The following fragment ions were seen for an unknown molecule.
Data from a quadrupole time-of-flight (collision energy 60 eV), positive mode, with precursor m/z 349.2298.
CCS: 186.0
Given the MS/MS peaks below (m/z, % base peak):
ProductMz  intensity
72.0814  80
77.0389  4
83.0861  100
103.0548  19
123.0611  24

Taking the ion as [M+H]+, the neutral mass is 349.2298 - 1.0073 = 348.2225 Da.
Candidates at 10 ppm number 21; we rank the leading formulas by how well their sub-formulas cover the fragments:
C20H29FN2O2 +3.5 ppm, 100%
C13H29FN8S +1.5 ppm, 92%
C15H27F3N6 -6.9 ppm, 92%
C13H26F2N8O +7.9 ppm, 92%
C12H28N8O4 -2.4 ppm, 90%
Formula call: C20H29FN2O2 | +3.5 ppm | RDBE 7
Interpreting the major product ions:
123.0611 C8H8F+, loss of C12H22N2O2
103.0548 C8H7+, loss of C12H23FN2O2
83.0861 C6H11+, loss of C14H19FN2O2
77.0389 C6H5+, loss of C14H25FN2O2; phenyl
72.0814 C4H10N+, loss of C16H20FNO2; valine immonium
So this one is 2-(cyclohexylformamido)-N-[2-(3-fluorophenyl)ethyl]-3-methylbutanamide, C20H29FN2O2, with SMILES CC(C)C(NC(=O)C1CCCCC1)C(=O)NCCc1cccc(F)c1.
